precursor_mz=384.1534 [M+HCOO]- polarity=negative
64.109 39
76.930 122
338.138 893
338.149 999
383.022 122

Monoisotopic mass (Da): 339.1558
Elemental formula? C17H20F3N3O
Moieties: amide; benzene ring; pyrazole; trifluoromethyl
Structure, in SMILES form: CCC(Cc1ccc(C(F)(F)F)cc1)C(=O)NCc1ccnn1C
Instrument: Bruker timsTOF Pro 2
Which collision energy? 40 eV
Collision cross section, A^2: 272.8
